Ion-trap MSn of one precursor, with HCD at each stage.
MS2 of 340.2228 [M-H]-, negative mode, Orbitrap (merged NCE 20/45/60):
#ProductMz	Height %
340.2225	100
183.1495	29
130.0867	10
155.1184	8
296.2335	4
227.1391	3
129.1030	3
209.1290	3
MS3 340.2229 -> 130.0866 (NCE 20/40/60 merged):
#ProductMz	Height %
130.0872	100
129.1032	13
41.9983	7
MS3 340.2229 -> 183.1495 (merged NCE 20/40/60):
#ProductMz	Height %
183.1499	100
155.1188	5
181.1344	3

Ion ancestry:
C17H30N3O4- -(C11H18N2O2)-> C6H12NO2-
C17H30N3O4- -(C7H11NO3)-> C10H19N2O-
formula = C17H31N3O4
class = Amino acids, peptides, and analogues
name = diprotin A
smiles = CCC(C)C(N)C(=O)N1CCCC1C(=O)NC(C(=O)O)C(C)CC
reported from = Bacillus cereus
